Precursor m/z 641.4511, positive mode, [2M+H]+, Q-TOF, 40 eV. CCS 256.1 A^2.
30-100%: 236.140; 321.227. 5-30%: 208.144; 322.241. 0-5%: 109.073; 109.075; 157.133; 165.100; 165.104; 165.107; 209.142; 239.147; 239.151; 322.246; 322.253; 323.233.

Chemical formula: C17H28N4O2. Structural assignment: Cc1n[nH]c(C)c1CC(C)C(=O)NC(C)C(=O)NC1CCCC1.
